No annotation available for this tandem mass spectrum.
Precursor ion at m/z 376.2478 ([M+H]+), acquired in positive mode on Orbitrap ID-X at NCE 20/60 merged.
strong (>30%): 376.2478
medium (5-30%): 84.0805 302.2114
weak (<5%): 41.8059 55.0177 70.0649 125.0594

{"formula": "C22H33NO4", "np_class": "Alkaloids / Ornithine alkaloids", "smiles": "CCC1C2CCCCN3C(C4CC(C)C(=O)O4)CC(C4C(C)C(=O)OC14)C23"}
